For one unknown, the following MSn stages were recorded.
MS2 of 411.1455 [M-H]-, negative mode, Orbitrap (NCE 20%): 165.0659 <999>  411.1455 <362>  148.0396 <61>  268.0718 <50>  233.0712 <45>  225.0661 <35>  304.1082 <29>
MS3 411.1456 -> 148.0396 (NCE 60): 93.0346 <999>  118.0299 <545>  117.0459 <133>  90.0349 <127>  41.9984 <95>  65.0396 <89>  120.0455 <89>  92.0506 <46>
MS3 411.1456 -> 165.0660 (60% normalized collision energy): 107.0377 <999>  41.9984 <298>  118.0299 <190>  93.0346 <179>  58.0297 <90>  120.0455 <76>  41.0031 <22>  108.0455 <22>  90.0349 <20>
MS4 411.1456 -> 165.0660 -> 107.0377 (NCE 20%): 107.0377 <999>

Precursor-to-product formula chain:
C24H19N4O3- -(C16H13N3O)-> C8H6NO2-
C24H19N4O3- -(C16H10N2O)-> C8H9N2O2- -(C2H4NO)-> C6H5NO-
formula	C24H20N4O3
name	N-[2-(1H-indol-3-yl)ethyl]-2-(5-oxopyrido[2,3-b][1,5]benzoxazepin-6(5H)-yl)acetamide
smiles	O=C(CN1C(=O)c2cccnc2Oc2ccccc21)NCCc1c[nH]c2ccccc12
